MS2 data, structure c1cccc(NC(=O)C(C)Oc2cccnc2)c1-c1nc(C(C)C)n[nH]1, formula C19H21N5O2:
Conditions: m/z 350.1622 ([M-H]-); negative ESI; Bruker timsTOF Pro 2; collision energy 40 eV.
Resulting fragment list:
94.0299 (100, C5H4NO-), 102.0351 (4, C7H4N-), 158.0612 (2), 168.0572 (3, C10H6N3-), 185.0834 (4, C10H9N4-), 186.0672 (10), 186.0916 (3), 195.0675 (2, C11H7N4-), 196.0754 (3), 200.1069 (3), 201.1148 (72, C11H13N4-), 202.0990 (3), 211.0994 (28, C12H11N4-), 212.1190 (3), 213.1150 (5, C12H13N4-), 227.0943 (3, C12H11N4O-), 227.1302 (29, C13H15N4-), 237.1145 (7, C14H13N4-), 255.1252 (43, C14H15N4O-), 278.1415 (14, C16H16N5-)
